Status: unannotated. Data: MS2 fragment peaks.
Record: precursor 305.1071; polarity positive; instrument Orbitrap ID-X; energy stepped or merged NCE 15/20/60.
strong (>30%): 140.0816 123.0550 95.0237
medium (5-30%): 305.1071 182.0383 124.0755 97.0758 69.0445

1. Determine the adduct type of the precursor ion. [M+H]+
2. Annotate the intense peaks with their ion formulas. 140.0816 C6H10N3O+, 123.0550 C6H7N2O+, 95.0237 C4H3N2O+
3. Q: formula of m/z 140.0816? C6H10N3O+
4. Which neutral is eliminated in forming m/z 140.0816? C8H7NOS
5. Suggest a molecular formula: C14H16N4O2S
6. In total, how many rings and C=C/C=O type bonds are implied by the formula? 9
7. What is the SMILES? O=C(NC(=S)Nc1cccc(OC)c1)c1cnn(CC)c1
